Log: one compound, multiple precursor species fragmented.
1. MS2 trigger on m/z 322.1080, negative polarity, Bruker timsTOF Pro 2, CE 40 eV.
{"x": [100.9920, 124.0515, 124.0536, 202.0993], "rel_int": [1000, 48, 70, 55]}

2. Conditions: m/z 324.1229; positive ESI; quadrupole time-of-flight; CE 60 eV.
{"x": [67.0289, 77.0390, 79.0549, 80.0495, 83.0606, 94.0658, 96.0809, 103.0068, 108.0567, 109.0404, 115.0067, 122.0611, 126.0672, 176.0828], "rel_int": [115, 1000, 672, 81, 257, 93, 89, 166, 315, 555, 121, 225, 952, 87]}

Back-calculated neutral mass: 323.1153 from 322.1080 as [M-H]-; 323.1156 from 324.1229 as [M+H]+.
1. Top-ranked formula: C14H18ClN5O2
2. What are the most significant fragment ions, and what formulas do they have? from the [M-H]- precursor, 202.0993 C11H12N3O-, 124.0515 C5H6N3O-, 100.9920 C3H2ClN2-
3. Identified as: rac-2-{[(1R,2R)-4-[(4-chloro-1H-pyrazol-1-yl)methyl]-2-hydroxycyclopentyl]amino}-6-methylpyrimidin-4-ol
4. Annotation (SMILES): Cc1cc(O)nc(NC2CC(Cn3cc(Cl)cn3)CC2O)n1
